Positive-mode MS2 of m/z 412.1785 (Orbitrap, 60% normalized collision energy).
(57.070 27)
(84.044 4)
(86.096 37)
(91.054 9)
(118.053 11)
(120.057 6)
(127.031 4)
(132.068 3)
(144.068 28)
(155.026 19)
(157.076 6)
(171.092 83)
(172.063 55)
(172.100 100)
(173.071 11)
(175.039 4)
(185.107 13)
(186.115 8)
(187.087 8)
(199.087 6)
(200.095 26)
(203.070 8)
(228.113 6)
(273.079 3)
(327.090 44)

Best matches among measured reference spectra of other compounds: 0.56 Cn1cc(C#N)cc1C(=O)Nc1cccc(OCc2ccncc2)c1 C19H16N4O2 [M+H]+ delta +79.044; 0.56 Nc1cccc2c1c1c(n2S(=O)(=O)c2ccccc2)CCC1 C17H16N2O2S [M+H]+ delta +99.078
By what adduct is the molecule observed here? [M+H]+
Exact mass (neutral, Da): 411.1714
Possible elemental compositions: C23H26ClN3O2 (-0.3 ppm), C19H27FN3O4P (-2.7 ppm), C18H26ClF4N3O (+2.8 ppm), C15H23FN9O2P (+3.9 ppm), C21H31ClNO3P (-4.3 ppm); 57 CHNOPSFCl formulas within 5 ppm
State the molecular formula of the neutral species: C23H26ClN3O2
PRECURSOR_FORMULA: C23H27ClN3O2+
Formula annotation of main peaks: 327.090 C18H16ClN2O2+, 172.100 C11H12N2+, 171.092 C11H11N2+, 144.068 C9H8N2+, 86.096 C5H12N+
Anything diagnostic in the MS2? 57.070 = butyl cation
Inferred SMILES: CC(C)(C)N1CC(c2nc3ccccc3n2CCOc2ccccc2Cl)CC1=O
